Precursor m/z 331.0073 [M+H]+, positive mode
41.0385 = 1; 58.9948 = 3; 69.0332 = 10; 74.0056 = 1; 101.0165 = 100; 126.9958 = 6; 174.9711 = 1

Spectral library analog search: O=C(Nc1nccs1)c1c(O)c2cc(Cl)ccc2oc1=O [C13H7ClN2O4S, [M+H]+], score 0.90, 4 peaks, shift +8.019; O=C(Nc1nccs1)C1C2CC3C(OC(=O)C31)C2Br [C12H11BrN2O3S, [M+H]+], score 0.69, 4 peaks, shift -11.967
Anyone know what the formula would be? C13H12Cl2N2O2S
Interpreted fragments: 126.9958 C4H3N2OS+; 101.0165 C3H5N2S+; 69.0332 C4H5O+
From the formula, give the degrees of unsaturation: 8
Structure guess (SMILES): C(COc1ccc(Cl)cc1Cl)CC(=O)Nc1nccs1
Identity: 4-(2,4-dichlorophenoxy)-N-(1,3-thiazol-2-yl)butanamide
Which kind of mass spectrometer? Orbitrap ID-X
Energy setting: 60% (normalized)
